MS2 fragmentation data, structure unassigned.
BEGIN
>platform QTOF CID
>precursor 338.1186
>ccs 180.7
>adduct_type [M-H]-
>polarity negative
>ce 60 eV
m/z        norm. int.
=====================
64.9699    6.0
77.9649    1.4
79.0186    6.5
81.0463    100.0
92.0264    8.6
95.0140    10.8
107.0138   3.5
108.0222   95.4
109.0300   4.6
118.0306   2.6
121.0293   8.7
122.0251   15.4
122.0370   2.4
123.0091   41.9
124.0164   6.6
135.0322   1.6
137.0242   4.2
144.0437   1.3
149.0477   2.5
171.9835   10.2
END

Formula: C15H21N3O4S
Groups: methoxy; sulfonamide; benzene ring; imidazole
Smiles: COc1ccc(OC)c(S(=O)(=O)NCCCn2ccnc2C)c1
